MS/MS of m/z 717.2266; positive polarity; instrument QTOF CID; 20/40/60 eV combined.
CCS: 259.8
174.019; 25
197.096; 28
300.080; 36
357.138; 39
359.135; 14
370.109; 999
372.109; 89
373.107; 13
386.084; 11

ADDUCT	[2M+Na]+
NEUTRAL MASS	347.1191
FORMULA	C18H21NO4S
FRAGMENTS	370.109 C18H21NNaO4S+
SMILES	CCS(=O)(=O)CC(=O)NC(C)c1ccc(Oc2ccccc2)cc1
NAME	2-(ethanesulfonyl)-N-[1-(4-phenoxyphenyl)ethyl]acetamide
